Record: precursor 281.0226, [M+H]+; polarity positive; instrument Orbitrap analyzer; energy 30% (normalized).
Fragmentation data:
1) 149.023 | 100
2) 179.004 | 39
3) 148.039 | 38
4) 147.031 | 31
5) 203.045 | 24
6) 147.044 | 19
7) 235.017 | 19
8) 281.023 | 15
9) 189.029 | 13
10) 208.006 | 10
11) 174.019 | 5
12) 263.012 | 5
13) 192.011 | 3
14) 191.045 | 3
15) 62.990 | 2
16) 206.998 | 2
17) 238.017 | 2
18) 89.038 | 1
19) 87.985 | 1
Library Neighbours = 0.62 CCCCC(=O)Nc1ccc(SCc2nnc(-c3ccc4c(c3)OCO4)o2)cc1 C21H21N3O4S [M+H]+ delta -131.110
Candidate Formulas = C11H8N2O5S (-0.2 ppm), C9H10F2N2O2S2 (+0.5 ppm), C10H10ClFO6 (+1.2 ppm), C6H11F2O8P (-2.3 ppm); 29 CHNOPSFCl formulas within 5 ppm
Formula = C11H8N2O5S
Rdbe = 9
Smiles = O=C(O)CSc1nnc(-c2ccc3c(c2)OCO3)o1
